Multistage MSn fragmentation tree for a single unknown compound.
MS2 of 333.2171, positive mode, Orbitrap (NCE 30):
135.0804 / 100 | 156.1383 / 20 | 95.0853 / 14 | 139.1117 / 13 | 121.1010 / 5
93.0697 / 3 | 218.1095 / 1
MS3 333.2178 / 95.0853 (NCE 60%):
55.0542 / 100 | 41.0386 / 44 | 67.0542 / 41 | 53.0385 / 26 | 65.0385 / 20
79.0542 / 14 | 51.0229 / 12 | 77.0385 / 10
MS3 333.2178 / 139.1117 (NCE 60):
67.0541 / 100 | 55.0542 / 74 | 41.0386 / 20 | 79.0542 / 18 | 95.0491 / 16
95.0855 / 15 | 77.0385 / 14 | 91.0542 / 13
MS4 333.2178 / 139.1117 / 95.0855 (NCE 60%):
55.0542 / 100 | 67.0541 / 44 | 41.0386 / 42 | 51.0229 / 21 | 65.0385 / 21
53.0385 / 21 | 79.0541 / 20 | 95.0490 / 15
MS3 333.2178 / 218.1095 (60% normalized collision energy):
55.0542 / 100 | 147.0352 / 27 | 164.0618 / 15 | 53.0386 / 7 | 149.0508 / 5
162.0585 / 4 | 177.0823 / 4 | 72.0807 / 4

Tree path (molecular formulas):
C19H29N2O3+, minus C12H18N2O3 gives C7H11+
C19H29N2O3+, minus C10H14N2O2 gives C9H15O+, minus C2H4O gives C7H11+
1. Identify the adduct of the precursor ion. [M+H]+
2. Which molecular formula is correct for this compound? C19H28N2O3
3. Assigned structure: C(=O)(NCc1ccc(C)c(OC)c1)NC1CCCC12CCOCC2
